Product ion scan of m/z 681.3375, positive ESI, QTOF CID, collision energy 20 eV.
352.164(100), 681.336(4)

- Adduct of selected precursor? [2M+Na]+
- Predicted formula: C18H23N3O3
- Fragment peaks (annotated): 352.164 C18H23N3NaO3+
